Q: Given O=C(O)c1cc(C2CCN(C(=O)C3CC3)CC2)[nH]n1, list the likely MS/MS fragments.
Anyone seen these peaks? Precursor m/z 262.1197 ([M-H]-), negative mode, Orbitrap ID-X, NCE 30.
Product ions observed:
- LARGE (over 30%): 80.050 177.103 218.129
- MEDIUM (5 to 30%): 40.019 84.045
- SMALL (up to 5%): 92.050 98.061 133.076
